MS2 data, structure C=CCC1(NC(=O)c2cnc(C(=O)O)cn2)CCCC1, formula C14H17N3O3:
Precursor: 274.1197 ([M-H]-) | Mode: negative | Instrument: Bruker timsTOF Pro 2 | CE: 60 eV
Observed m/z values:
strong (>30%): 79.031 [C4H3N2-]
medium (5-30%): 65.014 95.025 [C4H3N2O-] 122.036 [C5H4N3O-]
weak (<5%): 120.019 [C5H2N3O-]
